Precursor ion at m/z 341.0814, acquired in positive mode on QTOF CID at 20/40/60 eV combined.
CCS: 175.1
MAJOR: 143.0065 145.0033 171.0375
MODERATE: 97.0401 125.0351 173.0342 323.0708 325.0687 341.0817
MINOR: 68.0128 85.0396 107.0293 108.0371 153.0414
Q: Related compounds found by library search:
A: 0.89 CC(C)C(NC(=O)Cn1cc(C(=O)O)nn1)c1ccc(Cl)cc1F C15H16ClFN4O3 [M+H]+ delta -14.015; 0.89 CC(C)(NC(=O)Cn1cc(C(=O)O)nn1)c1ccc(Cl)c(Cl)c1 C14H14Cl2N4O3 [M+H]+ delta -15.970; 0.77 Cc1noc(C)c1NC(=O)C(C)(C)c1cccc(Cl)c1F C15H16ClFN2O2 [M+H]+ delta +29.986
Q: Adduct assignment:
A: [M+H]+
Q: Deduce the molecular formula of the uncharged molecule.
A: C14H14ClFN4O3
Q: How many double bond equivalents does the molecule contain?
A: 9
Q: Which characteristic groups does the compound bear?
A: carboxylic acid; amide; benzene ring; aryl fluoride; aryl chloride
Q: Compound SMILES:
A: CC(C)(NC(=O)Cn1cc(C(=O)O)nn1)c1cccc(Cl)c1F
